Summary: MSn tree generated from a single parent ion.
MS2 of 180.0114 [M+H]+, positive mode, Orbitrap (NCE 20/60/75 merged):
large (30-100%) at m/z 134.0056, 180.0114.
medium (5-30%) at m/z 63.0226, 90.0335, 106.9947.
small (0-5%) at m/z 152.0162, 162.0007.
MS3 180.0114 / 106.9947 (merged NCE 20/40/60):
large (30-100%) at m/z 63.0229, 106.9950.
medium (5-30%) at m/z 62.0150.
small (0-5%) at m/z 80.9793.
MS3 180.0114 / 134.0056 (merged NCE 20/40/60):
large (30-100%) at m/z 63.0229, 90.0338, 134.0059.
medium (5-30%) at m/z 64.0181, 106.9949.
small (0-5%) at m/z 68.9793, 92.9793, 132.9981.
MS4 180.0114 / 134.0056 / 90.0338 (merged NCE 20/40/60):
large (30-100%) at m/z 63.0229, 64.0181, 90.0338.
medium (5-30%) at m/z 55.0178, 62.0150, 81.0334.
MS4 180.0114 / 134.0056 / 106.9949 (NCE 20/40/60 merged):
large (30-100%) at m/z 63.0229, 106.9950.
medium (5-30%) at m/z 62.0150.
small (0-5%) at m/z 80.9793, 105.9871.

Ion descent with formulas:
C8H6NO2S+, minus CH2O2 gives C7H4NS+, minus CS gives C6H4N+
C8H6NO2S+, minus CH2O2 gives C7H4NS+, minus CHN gives C6H3S+
{"formula": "C8H5NO2S", "smiles": "O=C(O)c1csc2cccnc12"}
